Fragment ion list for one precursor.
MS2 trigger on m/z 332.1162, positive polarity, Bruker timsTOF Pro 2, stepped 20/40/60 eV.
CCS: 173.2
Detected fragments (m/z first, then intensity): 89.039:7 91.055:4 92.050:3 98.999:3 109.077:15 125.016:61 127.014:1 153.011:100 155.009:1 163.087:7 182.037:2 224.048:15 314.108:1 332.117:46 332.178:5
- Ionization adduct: [M+H]+
- Parent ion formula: C17H19ClN3O2+
- Fragment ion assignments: 224.048 C11H11ClNO2+, 153.011 C8H6ClO+, 125.016 C7H6Cl+, 109.077 C6H9N2+, 89.039 C7H5+
- Seeing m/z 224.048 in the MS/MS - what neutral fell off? C6H8N2
- Which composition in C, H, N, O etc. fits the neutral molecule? C17H18ClN3O2
- Unsaturation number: 10
- Anyone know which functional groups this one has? amide, benzene ring, pyridine, aryl chloride
- Give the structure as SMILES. c1(CNC(=O)CCNC(=O)c2cccc(Cl)c2C)cccnc1
